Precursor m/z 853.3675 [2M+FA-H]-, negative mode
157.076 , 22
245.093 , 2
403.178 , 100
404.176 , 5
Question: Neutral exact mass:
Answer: 404.1848
Question: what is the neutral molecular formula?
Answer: C23H24N4O3
Question: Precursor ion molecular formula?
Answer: C47H49N8O8-
Question: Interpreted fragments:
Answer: 403.178 C23H23N4O3-, 157.076 C10H9N2-
Question: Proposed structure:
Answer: O=C(Cc1ccc(-n2cccn2)cc1)Nc1ccc(CC(=O)N2CCOCC2)cc1
Question: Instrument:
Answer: Bruker timsTOF Pro 2
Question: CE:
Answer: 20/40/60 eV combined
Question: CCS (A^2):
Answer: 281.6
